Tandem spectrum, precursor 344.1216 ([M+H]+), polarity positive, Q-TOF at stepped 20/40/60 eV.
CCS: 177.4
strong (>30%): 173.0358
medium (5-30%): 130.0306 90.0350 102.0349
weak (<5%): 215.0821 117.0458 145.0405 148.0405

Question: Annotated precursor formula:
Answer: C18H16F2N3O2+
Question: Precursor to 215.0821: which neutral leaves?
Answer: C6H5F2N
Question: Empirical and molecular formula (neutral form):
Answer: C18H15F2N3O2
Question: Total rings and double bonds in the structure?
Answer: 12
Question: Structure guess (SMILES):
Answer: CC(C)c1noc(-c2ccccc2C(=O)Nc2ccc(F)cc2F)n1
